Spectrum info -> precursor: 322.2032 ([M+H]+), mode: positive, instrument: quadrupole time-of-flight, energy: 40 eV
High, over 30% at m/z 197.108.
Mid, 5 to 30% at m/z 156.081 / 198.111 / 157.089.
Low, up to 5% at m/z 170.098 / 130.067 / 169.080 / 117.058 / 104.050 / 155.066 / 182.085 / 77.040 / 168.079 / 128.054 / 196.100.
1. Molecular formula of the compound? C19H23N5
2. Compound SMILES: CC(C)(C)c1ncn(Cc2nn(-c3ccccc3)c3c2CCC3)n1
